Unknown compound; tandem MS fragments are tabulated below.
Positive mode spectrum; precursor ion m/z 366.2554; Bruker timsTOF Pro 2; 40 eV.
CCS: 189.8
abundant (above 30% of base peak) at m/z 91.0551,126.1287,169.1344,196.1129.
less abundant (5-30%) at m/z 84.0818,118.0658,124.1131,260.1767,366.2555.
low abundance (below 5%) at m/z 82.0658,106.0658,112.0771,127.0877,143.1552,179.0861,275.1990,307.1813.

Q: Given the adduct [M+H]+, what is the neutral mass? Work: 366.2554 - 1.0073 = 365.2481 Da.
Accurate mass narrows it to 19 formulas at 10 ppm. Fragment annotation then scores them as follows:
C23H31N3O +3.9 ppm, 100%
C13H29F2N9O +5.0 ppm, 73%
C15H35N5O3S +5.6 ppm, 71%
C17H36FN3O2S -8.5 ppm, 70%
C15H30F3N7 -9.2 ppm, 71%
The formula C23H31N3O best accounts for the observed fragments, at +3.9 ppm and RDBE 10.
Key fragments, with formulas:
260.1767 C15H22N3O+, loss of C8H10
196.1129 C14H14N+, loss of C9H18N2O
169.1344 C9H17N2O+, loss of C14H15N
126.1287 C8H16N+, loss of C15H16N2O
124.1131 C8H14N+, loss of C15H18N2O
91.0551 C7H7+, loss of C16H25N3O; benzyl/tropylium
84.0818 C5H10N+, loss of C18H22N2O; tetrahydropyridinium (piperidine type)
Verdict: 2-[benzyl(phenyl)amino]-N-[1-(propan-2-yl)piperidin-4-yl]acetamide, formula C23H31N3O, SMILES C(C)(C)N1CCC(NC(=O)CN(Cc2ccccc2)c2ccccc2)CC1.
